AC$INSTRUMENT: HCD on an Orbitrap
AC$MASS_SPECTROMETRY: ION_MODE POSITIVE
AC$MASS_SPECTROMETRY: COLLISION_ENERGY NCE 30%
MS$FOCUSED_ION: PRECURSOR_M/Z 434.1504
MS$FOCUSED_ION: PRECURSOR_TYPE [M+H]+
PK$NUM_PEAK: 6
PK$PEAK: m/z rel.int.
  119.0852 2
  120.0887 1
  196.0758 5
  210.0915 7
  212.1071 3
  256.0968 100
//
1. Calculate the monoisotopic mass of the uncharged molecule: 433.1445
2. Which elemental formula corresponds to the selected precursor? C26H25ClNO3+
3. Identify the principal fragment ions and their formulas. 256.0968 C15H14NO3+, 210.0915 C14H12NO+, 196.0758 C13H10NO+
4. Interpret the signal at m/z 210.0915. C14H12NO+
5. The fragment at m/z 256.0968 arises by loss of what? C11H11Cl
6. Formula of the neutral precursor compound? C26H24ClNO3
7. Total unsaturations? 15
8. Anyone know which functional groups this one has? carboxylic acid; benzene ring; pyridine; aryl chloride
9. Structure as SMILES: CC(Oc1ccc2ncc(C=CC(=O)O)c(C3CC3)c2c1)c1c(Cl)cccc1C1CC1
